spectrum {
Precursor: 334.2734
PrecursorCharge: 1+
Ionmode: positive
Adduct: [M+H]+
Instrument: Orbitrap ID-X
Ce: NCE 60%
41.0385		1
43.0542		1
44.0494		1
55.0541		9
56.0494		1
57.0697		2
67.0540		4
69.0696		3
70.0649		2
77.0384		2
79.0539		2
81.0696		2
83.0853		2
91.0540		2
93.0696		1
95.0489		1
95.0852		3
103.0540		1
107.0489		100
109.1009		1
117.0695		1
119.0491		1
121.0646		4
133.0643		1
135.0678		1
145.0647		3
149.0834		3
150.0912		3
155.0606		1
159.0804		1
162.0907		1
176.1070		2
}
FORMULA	C21H35NO2
CLASS	Benzene and substituted derivatives / Phenethylamines
GROUPS	phenol, alcohol, secondary amine, benzene ring
SMILES	c1cc(CC(NC)C(O)CCC=CC(C)CC(C)CC)ccc1O
NAME	4-[(E)-3-Hydroxy-8,10-dimethyl-2-(methylamino)dodec-6-enyl]phenol
MAIN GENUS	Pseudallescheria
